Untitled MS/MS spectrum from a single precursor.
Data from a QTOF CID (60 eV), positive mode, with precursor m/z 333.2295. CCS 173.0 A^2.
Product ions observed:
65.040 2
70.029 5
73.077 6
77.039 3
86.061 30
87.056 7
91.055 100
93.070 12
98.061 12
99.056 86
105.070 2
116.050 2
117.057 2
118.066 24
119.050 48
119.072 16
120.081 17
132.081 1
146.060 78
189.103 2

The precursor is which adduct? [M+H]+
Neutral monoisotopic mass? 332.2212
Fragment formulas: 146.060 C9H8NO+, 120.081 C8H10N+, 119.072 C8H9N+, 119.050 C8H7O+, 118.066 C8H8N+, 99.056 C4H7N2O+, 91.055 C7H7+, 86.061 C4H8NO+
Peak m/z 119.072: C8H9N+
Neutral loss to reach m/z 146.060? C9H21N3O
Empirical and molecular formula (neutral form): C18H28N4O2
RDB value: 7
Any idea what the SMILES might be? CCN(CC)Cc1ccc(CNC(=O)N2CCNC(=O)CC2)cc1
